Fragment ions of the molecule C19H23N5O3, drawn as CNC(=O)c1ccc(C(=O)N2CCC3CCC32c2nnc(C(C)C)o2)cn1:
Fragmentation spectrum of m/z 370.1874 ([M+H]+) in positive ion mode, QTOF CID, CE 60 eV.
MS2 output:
77.0393 ... 8 (C6H5+)
78.0344 ... 26 (C5H4N+)
80.0504 ... 58 (C5H6N+)
94.0659 ... 11 (C6H8N+)
106.0293 ... 72 (C6H4NO+)
107.0608 ... 10 (C6H7N2+)
108.0451 ... 77 (C6H6NO+)
118.0532 ... 15 (C7H6N2+)
135.0560 ... 36 (C7H7N2O+)
145.0401 ... 9 (C8H5N2O+)
163.0512 ... 100 (C8H7N2O2+)
186.0666 ... 10 (C10H8N3O+)
